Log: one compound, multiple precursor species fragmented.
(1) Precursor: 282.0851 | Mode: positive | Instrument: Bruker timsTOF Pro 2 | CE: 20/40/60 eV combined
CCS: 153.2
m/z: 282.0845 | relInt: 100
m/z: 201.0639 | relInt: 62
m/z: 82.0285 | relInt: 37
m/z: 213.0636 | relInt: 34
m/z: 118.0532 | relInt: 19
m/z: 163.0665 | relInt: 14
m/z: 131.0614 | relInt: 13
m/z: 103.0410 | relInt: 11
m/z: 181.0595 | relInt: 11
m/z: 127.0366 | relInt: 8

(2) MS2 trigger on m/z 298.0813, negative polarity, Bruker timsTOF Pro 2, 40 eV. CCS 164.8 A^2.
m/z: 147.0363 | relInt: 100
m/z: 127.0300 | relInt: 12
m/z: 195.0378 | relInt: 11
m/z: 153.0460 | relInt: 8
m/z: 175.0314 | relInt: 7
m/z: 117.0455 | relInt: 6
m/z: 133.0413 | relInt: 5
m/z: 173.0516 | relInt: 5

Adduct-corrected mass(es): 299.0884 from 282.0851 as [M+H-H2O]+; 299.0886 from 298.0813 as [M-H]-.
Which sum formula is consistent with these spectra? C13H12F3N3O2
Annotate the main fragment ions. from the [M+H-H2O]+ precursor, 201.0639 C9H8F3N2+; 103.0410 C7H5N+; 82.0285 C4H4NO+
Putative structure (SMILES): c1cccc(NC(=O)c2cc(C)no2)c1NCC(F)(F)F
Known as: 3-methyl-N-{2-[(2,2,2-trifluoroethyl)amino]phenyl}-1,2-oxazole-5-carboxamide
